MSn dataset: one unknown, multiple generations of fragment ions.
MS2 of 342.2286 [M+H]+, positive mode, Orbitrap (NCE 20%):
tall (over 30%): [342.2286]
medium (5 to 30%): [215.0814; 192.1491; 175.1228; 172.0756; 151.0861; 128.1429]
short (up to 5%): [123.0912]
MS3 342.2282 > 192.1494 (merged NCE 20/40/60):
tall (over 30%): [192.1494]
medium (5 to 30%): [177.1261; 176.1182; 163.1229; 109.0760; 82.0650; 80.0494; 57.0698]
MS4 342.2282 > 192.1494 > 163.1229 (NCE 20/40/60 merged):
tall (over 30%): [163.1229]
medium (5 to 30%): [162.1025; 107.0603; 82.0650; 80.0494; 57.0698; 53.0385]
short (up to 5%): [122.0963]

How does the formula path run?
C19H28N5O+ -(C8H10N2O)-> C11H18N3+ -(CH3N)-> C10H15N2+
formula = C19H27N5O
smiles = CC(C)n1ccc(CC(=O)N2CCc3nc(C(C)(C)C)ncc3C2)n1
